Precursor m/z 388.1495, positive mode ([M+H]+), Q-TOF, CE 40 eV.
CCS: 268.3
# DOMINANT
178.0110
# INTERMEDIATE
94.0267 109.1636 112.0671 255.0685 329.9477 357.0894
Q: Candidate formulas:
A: C20H22FN3O2S (+1.4 ppm), C18H24F2NO4P (+2.9 ppm), C18H30NO2PS2 (-8.6 ppm); 110 CHNOPSFCl formulas within 10 ppm
Q: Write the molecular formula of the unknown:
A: C20H22FN3O2S
Q: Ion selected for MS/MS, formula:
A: C20H23FN3O2S+
Q: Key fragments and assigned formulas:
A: 178.0110 C9H5FNS+
Q: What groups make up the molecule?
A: amide; benzene ring; thiazole; aryl fluoride
Q: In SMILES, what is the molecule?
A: O=C(NC1(C(=O)NCC2CC2)CCCC1)c1cnc(-c2ccccc2F)s1
